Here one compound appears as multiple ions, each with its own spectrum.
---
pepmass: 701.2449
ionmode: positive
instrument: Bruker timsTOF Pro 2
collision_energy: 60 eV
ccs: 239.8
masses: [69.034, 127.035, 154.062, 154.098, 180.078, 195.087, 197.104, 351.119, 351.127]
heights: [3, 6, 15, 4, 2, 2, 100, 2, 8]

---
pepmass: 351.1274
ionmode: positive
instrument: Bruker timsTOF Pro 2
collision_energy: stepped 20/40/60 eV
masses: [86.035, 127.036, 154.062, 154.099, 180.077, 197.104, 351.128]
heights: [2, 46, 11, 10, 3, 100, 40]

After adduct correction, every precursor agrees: 350.1188 from 701.2449 as [2M+H]+; 350.1201 from 351.1274 as [M+H]+.
- Which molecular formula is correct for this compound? C16H16F2N4O3
- Identify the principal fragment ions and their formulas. from the [M+H]+ precursor, 154.062 C6H8N3O2+; 127.036 C7H5F2+
- Proposed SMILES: Nc1nnc(C23COCC2CN(C(=O)Cc2ccc(F)cc2F)C3)o1
